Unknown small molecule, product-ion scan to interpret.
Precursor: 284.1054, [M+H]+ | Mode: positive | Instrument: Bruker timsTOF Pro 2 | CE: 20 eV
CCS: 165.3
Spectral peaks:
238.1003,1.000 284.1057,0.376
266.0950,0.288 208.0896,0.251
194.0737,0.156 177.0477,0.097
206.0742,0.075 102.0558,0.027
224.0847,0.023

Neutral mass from [M+H]+: 284.1054 - 1.0073 = 283.0981 Da.
formula_candidates=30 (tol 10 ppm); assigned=C14H18ClNO3; error=+2.1 ppm; rdbe=6
The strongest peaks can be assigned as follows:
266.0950 C14H17ClNO2+, loss of water (H2O)
238.1003 C13H17ClNO+, loss of CH2O2
208.0896 C12H15ClN+, loss of C2H4O3
194.0737 C11H13ClN+, loss of C3H6O3
177.0477 C11H10Cl+, loss of C3H9NO3
Structural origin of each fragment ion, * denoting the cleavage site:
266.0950 *C1(Cc2cccc(Cl)c2)CCN(C(=O)COC)C1
238.1003 *CC(=O)N1CCC(*)(Cc2cccc(Cl)c2)C1
194.0737 *N1CCC(*)(Cc2cccc(Cl)c2)C1
Correct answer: COCC(=O)N1CCC(O)(Cc2cccc(Cl)c2)C1 with formula C14H18ClNO3
